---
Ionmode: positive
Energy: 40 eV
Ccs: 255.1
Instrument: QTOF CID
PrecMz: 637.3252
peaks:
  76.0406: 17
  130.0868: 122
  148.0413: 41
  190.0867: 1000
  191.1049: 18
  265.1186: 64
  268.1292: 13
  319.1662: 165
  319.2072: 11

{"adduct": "[2M+H]+", "formula": "C17H22N2O4", "precursor_ion": "C34H45N4O8+", "smiles": "CC(C)C(NC(=O)COCC1CC1)c1ccc2[nH]c(=O)oc2c1", "name": "2-(cyclopropylmethoxy)-N-[2-methyl-1-(2-oxo-2,3-dihydro-1,3-benzoxazol-6-yl)propyl]acetamide"}
